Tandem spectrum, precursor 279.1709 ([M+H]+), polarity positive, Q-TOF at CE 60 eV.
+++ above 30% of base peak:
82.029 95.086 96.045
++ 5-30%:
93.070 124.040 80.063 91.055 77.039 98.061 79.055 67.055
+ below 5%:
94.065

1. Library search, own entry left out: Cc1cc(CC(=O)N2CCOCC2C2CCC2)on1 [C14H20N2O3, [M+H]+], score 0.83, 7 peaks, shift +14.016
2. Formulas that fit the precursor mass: C8H22N8OS (-0.4 ppm), C12H23FN2O4 (-2.0 ppm), C15H22N2O3 (+2.1 ppm), C10H23ClN6O (+5.2 ppm), C15H22F4 (-7.7 ppm); 12 CHNOPSFCl formulas within 10 ppm
3. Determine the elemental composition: C15H22N2O3
4. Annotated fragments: 124.040 C6H6NO2+, 96.045 C5H6NO+, 95.086 C7H11+, 93.070 C7H9+, 82.029 C4H4NO+
5. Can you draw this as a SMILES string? Cc1cc(CC(=O)N2CCOC3(CCCCC3)C2)on1
